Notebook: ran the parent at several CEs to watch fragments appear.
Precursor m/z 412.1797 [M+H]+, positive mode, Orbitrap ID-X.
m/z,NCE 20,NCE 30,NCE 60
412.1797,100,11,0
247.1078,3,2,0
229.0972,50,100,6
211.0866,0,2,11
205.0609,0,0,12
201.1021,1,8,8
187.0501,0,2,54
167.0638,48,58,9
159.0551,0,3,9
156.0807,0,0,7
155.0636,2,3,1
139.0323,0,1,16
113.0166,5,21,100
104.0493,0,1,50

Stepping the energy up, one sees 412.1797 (C21H26N5O2S+) lose its lead to 113.0166 (C4H5N2S+).
1. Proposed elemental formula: C21H25N5O2S
2. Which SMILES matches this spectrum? CCCOc1cn(-c2ccccc2)nc1C(=O)NC1CCN(c2nccs2)CC1
3. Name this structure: 1-phenyl-4-propoxy-N-[1-(1,3-thiazol-2-yl)piperidin-4-yl]-1H-pyrazole-3-carboxamide
